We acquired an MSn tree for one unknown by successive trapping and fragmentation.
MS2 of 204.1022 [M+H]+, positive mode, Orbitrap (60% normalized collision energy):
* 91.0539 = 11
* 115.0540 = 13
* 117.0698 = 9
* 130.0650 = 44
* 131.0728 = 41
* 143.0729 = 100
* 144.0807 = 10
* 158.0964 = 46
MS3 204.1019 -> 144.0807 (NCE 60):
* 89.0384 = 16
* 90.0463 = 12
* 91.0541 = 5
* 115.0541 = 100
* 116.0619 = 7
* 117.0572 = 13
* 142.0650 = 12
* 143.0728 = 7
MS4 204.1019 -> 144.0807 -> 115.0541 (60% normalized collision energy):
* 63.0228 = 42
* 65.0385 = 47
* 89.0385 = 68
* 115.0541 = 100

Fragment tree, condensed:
C12H14NO2+ -(C2H4O2)-> C10H10N+ -(CH3N)-> C9H7+
Question: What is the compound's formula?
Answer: C12H13NO2
Question: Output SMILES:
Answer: CC(C(=O)O)c1cn(C)c2ccccc12
